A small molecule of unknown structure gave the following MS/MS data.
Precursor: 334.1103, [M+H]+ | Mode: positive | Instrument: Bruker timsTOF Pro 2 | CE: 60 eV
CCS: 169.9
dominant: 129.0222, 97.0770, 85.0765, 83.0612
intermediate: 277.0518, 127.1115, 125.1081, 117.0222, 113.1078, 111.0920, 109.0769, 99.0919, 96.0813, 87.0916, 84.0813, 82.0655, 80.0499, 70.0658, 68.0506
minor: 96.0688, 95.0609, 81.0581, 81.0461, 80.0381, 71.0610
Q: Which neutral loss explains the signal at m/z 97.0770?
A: C7H12ClN3O2S
Q: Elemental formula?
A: C12H20ClN5O2S
Q: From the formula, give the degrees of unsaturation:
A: 5
Q: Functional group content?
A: secondary amine; tertiary amine; sulfonamide; piperazine; pyrrolidine; pyrazole; aryl chloride
Q: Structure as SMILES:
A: Cn1ncc(Cl)c1S(=O)(=O)N1CCN(C2CCNC2)CC1
